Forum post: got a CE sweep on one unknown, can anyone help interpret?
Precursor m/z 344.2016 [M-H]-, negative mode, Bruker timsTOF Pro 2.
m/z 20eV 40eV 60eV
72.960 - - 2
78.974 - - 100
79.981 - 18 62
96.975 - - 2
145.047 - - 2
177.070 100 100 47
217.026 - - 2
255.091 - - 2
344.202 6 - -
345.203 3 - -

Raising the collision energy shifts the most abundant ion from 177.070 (C6H13N2O2S-) to 78.974 (HNO2S-).
1. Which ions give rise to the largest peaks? 177.070 C6H13N2O2S-, 79.981 H2NO2S-, 78.974 HNO2S-
2. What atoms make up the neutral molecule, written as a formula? C16H31N3O3S
3. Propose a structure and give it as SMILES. CC(CC1CCCCC1)NC(=O)N1CCC(CS(N)(=O)=O)CC1
